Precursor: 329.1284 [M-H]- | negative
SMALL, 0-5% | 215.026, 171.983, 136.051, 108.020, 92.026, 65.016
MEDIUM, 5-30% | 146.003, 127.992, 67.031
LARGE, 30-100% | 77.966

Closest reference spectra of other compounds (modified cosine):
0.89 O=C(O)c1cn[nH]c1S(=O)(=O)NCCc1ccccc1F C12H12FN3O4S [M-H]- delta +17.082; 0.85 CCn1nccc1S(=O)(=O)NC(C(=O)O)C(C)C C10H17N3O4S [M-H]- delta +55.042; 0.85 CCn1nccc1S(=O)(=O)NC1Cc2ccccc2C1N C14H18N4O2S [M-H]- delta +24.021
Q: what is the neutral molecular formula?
C13H22N4O4S
Annotate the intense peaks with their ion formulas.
215.026 C6H7N4O3S-; 146.003 C3H4N3O2S-; 127.992 C3H2N3OS-; 77.966 NO2S-; 67.031 C3H3N2-
Write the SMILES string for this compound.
CCC1(CC)C(NC(=O)c2c[nH]nc2S(N)(=O)=O)CC1OC
MS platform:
Bruker timsTOF Pro 2
Collision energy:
60 eV
CCS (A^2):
174.9
